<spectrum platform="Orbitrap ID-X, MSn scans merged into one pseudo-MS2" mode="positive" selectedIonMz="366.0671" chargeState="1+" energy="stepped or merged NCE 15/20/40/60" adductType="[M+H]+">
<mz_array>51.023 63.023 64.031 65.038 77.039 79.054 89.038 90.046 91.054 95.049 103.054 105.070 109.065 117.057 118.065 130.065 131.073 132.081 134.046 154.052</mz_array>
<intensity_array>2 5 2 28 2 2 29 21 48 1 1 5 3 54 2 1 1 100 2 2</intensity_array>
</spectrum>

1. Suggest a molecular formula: C16H16ClN3O3S
2. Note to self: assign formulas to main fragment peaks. 132.081 C9H10N+; 117.057 C8H7N+; 91.054 C7H7+; 90.046 C7H6+; 89.038 C7H5+
3. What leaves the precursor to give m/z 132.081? C7H7ClN2O3S
4. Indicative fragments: 91.054 = benzyl/tropylium
5. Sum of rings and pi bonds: 10
6. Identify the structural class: Benzenoids > Benzene and substituted derivatives > Benzenesulfonamides
7. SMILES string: CC1Cc2ccccc2N1NC(=O)c1ccc(Cl)c(S(N)(=O)=O)c1
8. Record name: Indapamide
